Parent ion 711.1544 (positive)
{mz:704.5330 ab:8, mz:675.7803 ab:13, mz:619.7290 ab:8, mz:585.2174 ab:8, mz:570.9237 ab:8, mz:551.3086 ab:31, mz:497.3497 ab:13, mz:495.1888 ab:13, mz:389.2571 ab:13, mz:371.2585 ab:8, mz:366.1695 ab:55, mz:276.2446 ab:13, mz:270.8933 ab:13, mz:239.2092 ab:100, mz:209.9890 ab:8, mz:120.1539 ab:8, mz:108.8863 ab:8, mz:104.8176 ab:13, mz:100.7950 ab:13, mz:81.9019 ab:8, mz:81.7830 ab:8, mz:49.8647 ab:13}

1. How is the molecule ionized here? [2M+Na]+
2. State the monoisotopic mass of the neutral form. 344.0831
3. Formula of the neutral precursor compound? C17H16N2O4S
4. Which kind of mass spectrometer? Bruker timsTOF Pro 2
5. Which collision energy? 60 eV
6. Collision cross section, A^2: 256.2
